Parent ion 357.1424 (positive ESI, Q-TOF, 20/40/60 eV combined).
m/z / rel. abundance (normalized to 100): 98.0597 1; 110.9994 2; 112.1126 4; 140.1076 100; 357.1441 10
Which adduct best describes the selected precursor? [M+Na]+. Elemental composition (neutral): C17H22N2O5. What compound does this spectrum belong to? 2-(2-oxoazepan-1-yl)ethyl 3-[(methoxycarbonyl)amino]benzoate. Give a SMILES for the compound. COC(=O)Nc1cccc(C(=O)OCCN2CCCCCC2=O)c1.
